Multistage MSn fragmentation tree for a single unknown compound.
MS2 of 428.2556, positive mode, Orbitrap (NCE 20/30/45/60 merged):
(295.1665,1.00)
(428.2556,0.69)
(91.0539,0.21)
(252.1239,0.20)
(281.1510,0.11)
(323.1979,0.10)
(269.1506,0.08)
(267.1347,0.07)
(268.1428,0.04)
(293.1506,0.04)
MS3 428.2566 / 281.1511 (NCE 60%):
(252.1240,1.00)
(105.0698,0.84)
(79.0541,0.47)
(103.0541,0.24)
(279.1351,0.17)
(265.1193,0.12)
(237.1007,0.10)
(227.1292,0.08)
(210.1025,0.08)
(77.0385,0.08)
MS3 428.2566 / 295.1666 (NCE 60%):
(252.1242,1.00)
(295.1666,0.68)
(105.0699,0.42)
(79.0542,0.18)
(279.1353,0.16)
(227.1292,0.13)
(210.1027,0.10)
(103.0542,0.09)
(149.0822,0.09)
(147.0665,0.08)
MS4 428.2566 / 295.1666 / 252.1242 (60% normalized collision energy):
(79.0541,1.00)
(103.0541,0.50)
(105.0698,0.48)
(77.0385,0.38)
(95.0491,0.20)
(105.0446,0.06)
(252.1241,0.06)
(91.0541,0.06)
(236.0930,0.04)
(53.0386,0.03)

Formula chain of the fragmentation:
C25H30N7+, minus C10H13N gives C15H17N6+
C25H30N7+, minus C9H11N gives C16H19N6+, minus C2H5N gives C14H14N5+
{"adduct": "[M+H]+", "formula": "C25H29N7", "smiles": "Cc1ccc(Nc2nc(N3CCN(Cc4ccccc4)CC3)nc3c2cnn3C)cc1C"}
